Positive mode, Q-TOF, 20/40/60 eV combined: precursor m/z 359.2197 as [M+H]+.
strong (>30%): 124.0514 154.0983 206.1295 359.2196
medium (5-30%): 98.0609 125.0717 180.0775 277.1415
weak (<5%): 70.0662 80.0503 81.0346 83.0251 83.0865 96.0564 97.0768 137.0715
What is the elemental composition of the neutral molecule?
C18H26N6O2
Which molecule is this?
N-(1-cyclohexyl-4-methyl-1H-pyrazol-3-yl)-3-(3-methyl-1,2,4-oxadiazol-5-yl)pyrrolidine-1-carboxamide
Enter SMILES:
Cc1noc(C2CCN(C(=O)Nc3nn(C4CCCCC4)cc3C)C2)n1
